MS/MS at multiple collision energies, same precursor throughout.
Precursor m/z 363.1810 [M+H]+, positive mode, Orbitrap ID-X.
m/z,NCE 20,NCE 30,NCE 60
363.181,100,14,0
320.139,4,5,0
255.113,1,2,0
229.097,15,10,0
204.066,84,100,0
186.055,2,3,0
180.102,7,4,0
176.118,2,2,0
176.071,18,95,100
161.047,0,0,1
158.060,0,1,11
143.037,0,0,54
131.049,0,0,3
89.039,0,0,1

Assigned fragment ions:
229.097 C13H13N2O2+; 158.060 C10H8NO+; 143.037 C9H5NO+
So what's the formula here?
C21H22N4O2
SMILES:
COc1nc(C(=O)N2CCN(c3cnccc3C)CC2)cc2ccccc12
